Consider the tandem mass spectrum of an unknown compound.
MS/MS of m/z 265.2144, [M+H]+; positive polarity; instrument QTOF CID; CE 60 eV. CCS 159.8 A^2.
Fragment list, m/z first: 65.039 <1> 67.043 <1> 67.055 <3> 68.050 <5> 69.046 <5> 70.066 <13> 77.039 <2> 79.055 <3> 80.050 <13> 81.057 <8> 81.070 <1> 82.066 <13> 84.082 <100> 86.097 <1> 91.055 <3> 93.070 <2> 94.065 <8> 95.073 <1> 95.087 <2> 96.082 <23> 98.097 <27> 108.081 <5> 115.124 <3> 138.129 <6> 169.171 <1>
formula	C13H24N6
groups	tertiary amine; pyrrolidine
smiles	CN(CC1CC1)CC1CCN(Cc2nnn(C)n2)C1
